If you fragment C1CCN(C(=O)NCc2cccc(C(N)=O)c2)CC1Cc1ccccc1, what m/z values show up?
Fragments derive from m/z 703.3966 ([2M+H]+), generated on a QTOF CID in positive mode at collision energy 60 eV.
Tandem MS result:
tall: 174.128 [C12H16N+] 176.144 [C12H18N+] 335.175 [C21H23N2O2+]. medium: 160.040 [C9H6NO2+] 202.123 [C13H16NO+] 291.186 [C20H23N2+] 292.172 [C20H22NO+] 317.165 [C21H21N2O+]. short: 91.055 [C7H7+] 117.070 [C9H9+].
